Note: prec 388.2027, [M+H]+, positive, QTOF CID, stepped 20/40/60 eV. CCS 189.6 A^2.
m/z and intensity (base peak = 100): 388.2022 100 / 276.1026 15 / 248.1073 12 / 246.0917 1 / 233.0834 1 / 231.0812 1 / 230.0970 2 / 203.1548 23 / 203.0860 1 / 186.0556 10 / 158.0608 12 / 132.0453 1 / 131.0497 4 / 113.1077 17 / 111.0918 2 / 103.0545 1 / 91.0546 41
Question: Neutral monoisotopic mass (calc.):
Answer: 387.1947
Question: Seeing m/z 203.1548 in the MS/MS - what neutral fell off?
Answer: C11H7NO2
Question: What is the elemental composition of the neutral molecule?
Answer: C24H25N3O2
Question: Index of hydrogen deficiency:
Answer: 14
Question: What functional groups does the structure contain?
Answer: amide; tertiary amine; benzene ring; pyridine; pyrrolidine
Question: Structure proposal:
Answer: O=C(Cc1cc2ccccc2c(=O)[nH]1)N1CC2CN(Cc3ccccc3)CC2C1
